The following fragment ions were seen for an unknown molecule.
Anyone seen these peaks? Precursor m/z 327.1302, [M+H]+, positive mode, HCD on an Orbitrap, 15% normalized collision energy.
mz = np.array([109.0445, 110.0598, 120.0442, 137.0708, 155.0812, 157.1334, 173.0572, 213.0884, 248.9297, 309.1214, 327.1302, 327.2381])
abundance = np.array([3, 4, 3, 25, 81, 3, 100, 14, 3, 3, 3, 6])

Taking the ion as [M+H]+, the neutral mass is 327.1302 - 1.0073 = 326.1229 Da.
For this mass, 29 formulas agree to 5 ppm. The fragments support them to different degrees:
C11H18ClF3N6 -1.3 ppm, 89%
C10H19FN4O7 -2.6 ppm, 86%
C14H14N8O2 -3.2 ppm, 96%
C16H17F3N2O2 -4.0 ppm, 99%
C11H23N2O7P -4.2 ppm, 86%
We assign C16H17F3N2O2, which fits the MS/MS peaks best (-4.0 ppm; RDBE = 8).
My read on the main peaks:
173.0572 C9H8F3+, loss of C7H10N2O2
155.0812 C7H11N2O2+, loss of C9H7F3
137.0708 C7H9N2O+, loss of C9H9F3O
120.0442 C7H6NO+, loss of C9H12F3NO
110.0598 C6H8NO+, loss of C10H10F3NO
ID: O=C(NC(CC(F)(F)F)c1ccccc1)C1CC(C2CC2)=NO1  FORMULA: C16H17F3N2O2
